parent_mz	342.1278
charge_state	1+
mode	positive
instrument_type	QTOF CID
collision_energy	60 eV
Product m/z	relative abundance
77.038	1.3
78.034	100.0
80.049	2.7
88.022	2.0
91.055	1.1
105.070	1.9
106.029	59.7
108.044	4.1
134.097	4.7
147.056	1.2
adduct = [M+H]+
formula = C18H19N3O2S
rdbe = 11
smiles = Cc1ccc(NC(=O)C2CSCN2C(=O)c2cccnc2)cc1C
name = N-(3,4-dimethylphenyl)-3-(pyridine-3-carbonyl)-1,3-thiazolidine-4-carboxamide
